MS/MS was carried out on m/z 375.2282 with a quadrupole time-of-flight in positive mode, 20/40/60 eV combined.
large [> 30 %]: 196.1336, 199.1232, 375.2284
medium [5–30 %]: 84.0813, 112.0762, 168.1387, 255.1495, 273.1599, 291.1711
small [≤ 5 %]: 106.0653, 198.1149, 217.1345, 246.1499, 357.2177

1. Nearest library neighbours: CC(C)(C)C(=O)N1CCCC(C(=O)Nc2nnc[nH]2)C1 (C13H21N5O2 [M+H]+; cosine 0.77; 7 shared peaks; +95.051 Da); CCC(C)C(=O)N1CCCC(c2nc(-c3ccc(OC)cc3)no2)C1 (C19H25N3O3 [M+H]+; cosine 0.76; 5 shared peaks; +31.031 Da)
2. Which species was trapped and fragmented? [M+H]+
3. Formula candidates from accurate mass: C21H36ClFS (-0.3 ppm), C21H30N2O4 (+1.0 ppm), C11H32Cl2N10 (+5.6 ppm), C14H30ClF3N6 (+9.8 ppm); 42 CHNOPSFCl formulas within 10 ppm
4. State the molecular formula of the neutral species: C21H30N2O4
5. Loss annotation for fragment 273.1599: C5H10O2
6. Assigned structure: CC(Cc1ccc(NC(=O)C2CCCN(C(=O)C(C)(C)C)C2)cc1)C(=O)O
